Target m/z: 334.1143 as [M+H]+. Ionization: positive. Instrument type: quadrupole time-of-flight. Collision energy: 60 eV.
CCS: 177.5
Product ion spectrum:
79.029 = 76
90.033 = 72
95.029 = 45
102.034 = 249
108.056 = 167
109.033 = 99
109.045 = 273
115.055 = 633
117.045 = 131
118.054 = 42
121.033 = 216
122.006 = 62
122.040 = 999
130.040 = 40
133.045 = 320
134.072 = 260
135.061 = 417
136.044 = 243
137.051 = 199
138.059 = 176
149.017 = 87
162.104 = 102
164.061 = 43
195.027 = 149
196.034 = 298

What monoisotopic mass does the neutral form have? 333.1060
Give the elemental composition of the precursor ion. C15H17FN5OS+
Major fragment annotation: 196.034 C8H7FN3S+, 164.061 C8H7FN3+, 109.045 C7H6F+, 95.029 C6H4F+, 79.029 C4H3N2+
Assign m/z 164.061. C8H7FN3+
Neutral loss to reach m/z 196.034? C7H10N2O
Which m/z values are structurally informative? 109.045 = fluorobenzyl
Neutral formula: C15H16FN5OS
How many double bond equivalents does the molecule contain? 10
What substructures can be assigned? thioether; benzene ring; aryl fluoride
Structure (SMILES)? CC(C)(C)c1nc(CSc2nnc(-c3ccccc3F)[nH]2)no1
Annotated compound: 5-tert-butyl-3-({[5-(2-fluorophenyl)-4H-1,2,4-triazol-3-yl]sulfanyl}methyl)-1,2,4-oxadiazole
